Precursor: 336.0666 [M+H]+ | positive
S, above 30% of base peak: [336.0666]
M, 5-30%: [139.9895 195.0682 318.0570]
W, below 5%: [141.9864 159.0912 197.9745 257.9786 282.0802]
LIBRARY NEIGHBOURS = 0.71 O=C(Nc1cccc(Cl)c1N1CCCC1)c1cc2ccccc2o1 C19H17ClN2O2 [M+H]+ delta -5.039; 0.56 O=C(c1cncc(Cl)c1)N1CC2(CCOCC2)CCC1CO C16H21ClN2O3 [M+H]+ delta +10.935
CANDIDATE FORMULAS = C16H15Cl2N3O (+0.3 ppm), C14H19ClFNOS2 (+3.8 ppm), C20H11F2NS (+3.9 ppm), C13H19FNO2PS2 (+4.3 ppm); 48 CHNOPSFCl formulas within 5 ppm
FORMULA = C16H15Cl2N3O
FRAGMENTS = 318.0570 C16H14Cl2N3+, 282.0802 C16H13ClN3+, 195.0682 C10H12ClN2+
SMILES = n1cccc(C(=O)Nc2cccc(Cl)c2N2CCCC2)c1Cl
NAME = 2-chloro-N-[3-chloro-2-(1-pyrrolidinyl)phenyl]nicotinamide
INSTRUMENT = Orbitrap ID-X
COLLISION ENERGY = NCE 20
